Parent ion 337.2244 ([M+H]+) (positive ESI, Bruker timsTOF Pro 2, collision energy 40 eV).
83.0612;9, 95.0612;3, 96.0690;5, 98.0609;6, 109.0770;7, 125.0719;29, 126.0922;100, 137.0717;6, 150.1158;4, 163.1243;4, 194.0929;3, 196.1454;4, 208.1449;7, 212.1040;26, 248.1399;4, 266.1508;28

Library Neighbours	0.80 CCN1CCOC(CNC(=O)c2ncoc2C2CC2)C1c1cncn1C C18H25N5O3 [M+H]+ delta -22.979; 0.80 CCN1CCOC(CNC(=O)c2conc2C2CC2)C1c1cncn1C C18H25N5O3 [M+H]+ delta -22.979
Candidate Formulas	C17H28N4O3 (+2.9 ppm), C12H29ClN8O (+5.5 ppm), C11H29N8O2P (+6.0 ppm), C10H25FN10O2 (+7.5 ppm); 18 CHNOPSFCl formulas within 10 ppm
Formula	C17H28N4O3
Precursor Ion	C17H29N4O3+
Smiles	c1ncc(C2C(CNC(=O)COCC3CC3)OCCN2CC)n1C
